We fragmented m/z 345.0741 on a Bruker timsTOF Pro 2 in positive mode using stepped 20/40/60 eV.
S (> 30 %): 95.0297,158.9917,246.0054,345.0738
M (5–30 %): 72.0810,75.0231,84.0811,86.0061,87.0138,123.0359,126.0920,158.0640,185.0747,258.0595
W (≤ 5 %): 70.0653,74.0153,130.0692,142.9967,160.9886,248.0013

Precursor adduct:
[M+H]+
Mass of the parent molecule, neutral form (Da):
344.0665
Which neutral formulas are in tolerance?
C14H17FN2O3S2 (+1.0 ppm), C15H17ClO7 (+1.6 ppm), C16H18ClFO3S (+5.5 ppm), C9H17F4O7P (+5.9 ppm), C12H17ClN6S2 (+6.9 ppm); 117 CHNOPSFCl formulas within 10 ppm
So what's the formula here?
C14H17FN2O3S2
Elemental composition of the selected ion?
C14H18FN2O3S2+
Which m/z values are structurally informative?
70.0653 = pyrrolinium (proline/pyrrolidine immonium)
Functional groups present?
amide, sulfonamide, thioether, benzene ring, pyrrolidine, aryl fluoride
Resolved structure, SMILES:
O=C(C1CSCN1S(=O)(=O)c1ccc(F)cc1)N1CCCC1
So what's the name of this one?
3-(4-fluorobenzenesulfonyl)-4-(pyrrolidine-1-carbonyl)-1,3-thiazolidine
